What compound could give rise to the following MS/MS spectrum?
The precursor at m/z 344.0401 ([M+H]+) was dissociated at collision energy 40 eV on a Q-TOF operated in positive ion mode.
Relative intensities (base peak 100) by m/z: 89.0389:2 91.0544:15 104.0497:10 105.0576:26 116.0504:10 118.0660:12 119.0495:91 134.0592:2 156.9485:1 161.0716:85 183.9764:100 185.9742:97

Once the [M+H]+ adduct is accounted for, M = 344.0401 - 1.0073 = 343.0328 Da.
Elemental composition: C16H14BrN3O, +2.3 ppm, RDBE 11.
My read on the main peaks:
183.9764 C7H7BrN+, loss of C9H8N2O
161.0716 C9H9N2O+, loss of C7H6BrN
105.0576 C7H7N+, loss of C9H8BrN2O
104.0497 C7H6N+, loss of C9H9BrN2O
91.0544 C7H7+, loss of C9H8BrN3O
Verdict: Cc1ccccc1-c1nnc(CNc2ccc(Br)cc2)o1 (formula C16H14BrN3O).
